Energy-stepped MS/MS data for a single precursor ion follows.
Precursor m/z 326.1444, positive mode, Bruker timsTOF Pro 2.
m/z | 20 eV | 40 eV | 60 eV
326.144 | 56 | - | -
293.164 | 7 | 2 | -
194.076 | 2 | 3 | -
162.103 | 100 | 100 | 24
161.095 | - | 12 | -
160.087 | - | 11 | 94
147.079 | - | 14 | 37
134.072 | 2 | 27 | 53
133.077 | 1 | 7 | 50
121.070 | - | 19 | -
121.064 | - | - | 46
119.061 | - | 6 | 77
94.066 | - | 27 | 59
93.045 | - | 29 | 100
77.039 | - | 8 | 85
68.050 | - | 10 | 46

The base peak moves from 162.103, C9H12N3+, at the lowest energy to 93.045, C5H5N2+, at the highest.
1. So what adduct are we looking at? [M+H]+
2. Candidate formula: C17H19N5S
3. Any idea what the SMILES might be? Cc1ccc2[nH]c(SCc3nnc(C4CC4)n3C3CC3)nc2c1
